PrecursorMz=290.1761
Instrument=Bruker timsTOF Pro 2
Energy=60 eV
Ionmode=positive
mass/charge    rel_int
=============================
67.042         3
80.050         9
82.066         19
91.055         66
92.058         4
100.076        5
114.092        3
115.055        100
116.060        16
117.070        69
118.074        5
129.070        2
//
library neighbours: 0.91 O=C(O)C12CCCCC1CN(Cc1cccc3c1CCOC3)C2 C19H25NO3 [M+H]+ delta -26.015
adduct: [M+H]+
formula: C17H23NO3
precursor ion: C17H24NO3+
fragments: 117.070 C9H9+, 115.055 C9H7+, 91.055 C7H7+, 82.066 C5H8N+, 80.050 C5H6N+
diagnostic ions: 91.055 = benzyl/tropylium
rdbe: 7
groups: amide; alcohol; methoxy; benzene ring; pyrrolidine
smiles: COC1CC(CO)N(C(=O)CCC=Cc2ccccc2)C1
